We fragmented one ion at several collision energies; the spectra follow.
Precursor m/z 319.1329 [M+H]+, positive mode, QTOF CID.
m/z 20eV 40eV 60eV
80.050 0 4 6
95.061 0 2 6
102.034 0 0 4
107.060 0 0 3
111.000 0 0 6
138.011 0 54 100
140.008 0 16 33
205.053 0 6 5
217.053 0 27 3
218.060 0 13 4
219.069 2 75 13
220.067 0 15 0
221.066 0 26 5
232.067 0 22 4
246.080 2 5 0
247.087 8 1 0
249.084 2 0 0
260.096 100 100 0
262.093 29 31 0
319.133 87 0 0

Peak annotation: 260.096 C14H15ClN3+, 219.069 C12H12ClN2+, 217.053 C12H10ClN2+. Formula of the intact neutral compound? C16H19ClN4O. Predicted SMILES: CNC(=O)CN(C)Cc1cc(C)nc(-c2ccc(Cl)cc2)n1.
